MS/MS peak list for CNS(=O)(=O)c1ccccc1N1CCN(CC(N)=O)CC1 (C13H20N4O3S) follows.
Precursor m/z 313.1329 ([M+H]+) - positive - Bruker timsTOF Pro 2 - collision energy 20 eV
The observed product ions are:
M/Z  Int.
178.0329  19
205.0437  9
206.0511  13
207.0576  9
264.0802  10
268.1115  27
282.0911  26
313.1332  100
Ion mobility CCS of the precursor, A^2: 167.9
